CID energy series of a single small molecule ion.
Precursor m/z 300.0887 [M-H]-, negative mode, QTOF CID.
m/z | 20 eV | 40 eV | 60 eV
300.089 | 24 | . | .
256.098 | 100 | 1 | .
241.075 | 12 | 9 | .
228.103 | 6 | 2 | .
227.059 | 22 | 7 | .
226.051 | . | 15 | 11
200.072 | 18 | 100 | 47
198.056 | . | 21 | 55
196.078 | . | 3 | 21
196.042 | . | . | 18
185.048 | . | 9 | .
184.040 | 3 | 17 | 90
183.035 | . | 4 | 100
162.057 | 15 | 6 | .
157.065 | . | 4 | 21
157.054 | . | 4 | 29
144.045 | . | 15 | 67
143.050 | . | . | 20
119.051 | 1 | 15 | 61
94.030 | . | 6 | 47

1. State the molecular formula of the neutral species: C16H15NO5
2. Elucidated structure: Cc1oc(CNC(=O)c2ccc3c(c2)CCO3)cc1C(=O)O
3. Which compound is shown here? 5-{[(2,3-dihydro-1-benzofuran-5-yl)formamido]methyl}-2-methylfuran-3-carboxylic acid
